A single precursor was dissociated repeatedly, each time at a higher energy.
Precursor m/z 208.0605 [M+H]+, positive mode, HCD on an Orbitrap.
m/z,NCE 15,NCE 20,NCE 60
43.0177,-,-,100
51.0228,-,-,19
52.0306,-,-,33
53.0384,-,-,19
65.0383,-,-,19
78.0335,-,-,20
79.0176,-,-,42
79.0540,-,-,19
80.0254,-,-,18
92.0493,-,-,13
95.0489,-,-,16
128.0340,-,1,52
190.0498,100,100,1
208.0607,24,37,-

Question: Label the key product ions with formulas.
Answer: 190.0498 C10H8NO3+, 80.0254 C5H4O+, 79.0176 C5H3O+, 65.0383 C5H5+, 53.0384 C4H5+, 52.0306 C4H4+, 51.0228 C4H3+
Question: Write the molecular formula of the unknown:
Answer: C10H9NO4
Question: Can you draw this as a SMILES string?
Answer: Cc1cc(-c2oc(C)cc2C(=O)O)no1
